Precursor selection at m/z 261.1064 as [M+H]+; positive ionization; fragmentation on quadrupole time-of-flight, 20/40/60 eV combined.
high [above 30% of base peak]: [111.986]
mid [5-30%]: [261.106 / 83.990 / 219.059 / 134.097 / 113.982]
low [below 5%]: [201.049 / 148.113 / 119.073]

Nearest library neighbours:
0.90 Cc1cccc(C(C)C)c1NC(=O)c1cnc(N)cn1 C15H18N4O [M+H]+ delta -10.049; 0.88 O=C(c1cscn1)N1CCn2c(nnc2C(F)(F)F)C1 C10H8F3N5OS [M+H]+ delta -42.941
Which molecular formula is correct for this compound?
C14H16N2OS
Fragmentation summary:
219.059 C11H11N2OS+; 134.097 C9H12N+; 111.986 C4H2NOS+; 83.990 C3H2NS+
Give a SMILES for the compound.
CC(C)c1ccc(N(C)C(=O)c2cscn2)cc1
